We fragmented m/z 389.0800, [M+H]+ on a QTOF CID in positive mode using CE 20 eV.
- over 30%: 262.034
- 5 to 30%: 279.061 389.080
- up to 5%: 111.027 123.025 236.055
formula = C19H17FN2O2S2
smiles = Cc1cc(NC(=O)c2cccc(F)c2)sc1C(=O)NCCc1cccs1
